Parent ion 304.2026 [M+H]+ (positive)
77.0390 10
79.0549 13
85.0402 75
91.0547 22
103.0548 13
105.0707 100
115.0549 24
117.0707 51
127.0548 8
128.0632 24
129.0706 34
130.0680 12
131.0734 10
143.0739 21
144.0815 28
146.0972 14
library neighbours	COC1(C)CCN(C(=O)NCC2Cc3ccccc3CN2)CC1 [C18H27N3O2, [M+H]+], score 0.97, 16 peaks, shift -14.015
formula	C17H25N3O2
fragments	144.0815 C10H10N+, 129.0706 C10H9+, 117.0707 C9H9+, 105.0707 C8H9+, 85.0402 C3H5N2O+
diagnostic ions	91.0547 = benzyl/tropylium
smiles	CC(C)(O)C1CN(C(=O)NCC2Cc3ccccc3CN2)C1
name	3-(2-hydroxypropan-2-yl)-N-[(1,2,3,4-tetrahydroisoquinolin-3-yl)methyl]azetidine-1-carboxamide
instrument	Bruker timsTOF Pro 2
collision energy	60 eV
ccs	178.3
